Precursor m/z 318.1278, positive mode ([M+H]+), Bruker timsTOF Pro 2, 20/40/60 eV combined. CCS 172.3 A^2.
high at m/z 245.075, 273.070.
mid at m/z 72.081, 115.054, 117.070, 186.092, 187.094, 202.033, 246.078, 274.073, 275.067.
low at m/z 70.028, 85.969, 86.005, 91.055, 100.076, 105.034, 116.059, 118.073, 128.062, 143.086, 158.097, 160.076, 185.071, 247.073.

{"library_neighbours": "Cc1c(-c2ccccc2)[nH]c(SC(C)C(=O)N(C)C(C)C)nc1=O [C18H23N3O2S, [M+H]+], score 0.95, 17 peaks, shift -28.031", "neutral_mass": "317.1198", "formula": "C16H19N3O2S", "fragments": "273.070 C14H13N2O2S+; 245.075 C13H13N2OS+; 202.033 C11H8NOS+; 72.081 C4H10N+; 70.028 C3H4NO+", "neutral_losses": "C2H7N (dimethylamine or ethylamine) to 273.070", "smiles": "Cc1c(-c2ccccc2)[nH]c(SC(C)C(=O)N(C)C)nc1=O"}
